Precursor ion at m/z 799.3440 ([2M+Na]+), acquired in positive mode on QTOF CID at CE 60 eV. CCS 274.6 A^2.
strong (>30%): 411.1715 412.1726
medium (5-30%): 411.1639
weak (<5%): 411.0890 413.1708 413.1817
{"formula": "C24H24N2O3"}
